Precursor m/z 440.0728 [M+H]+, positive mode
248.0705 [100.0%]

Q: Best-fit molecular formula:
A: C21H17N3O4S2
Q: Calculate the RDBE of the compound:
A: 15
Q: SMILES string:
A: NS(=O)(=O)c1ccc(CNC(=O)c2ccccc2-c2ncc(-c3ccccc3)o2)s1
Q: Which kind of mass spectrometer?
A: Orbitrap ID-X
Q: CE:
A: 30% (normalized)
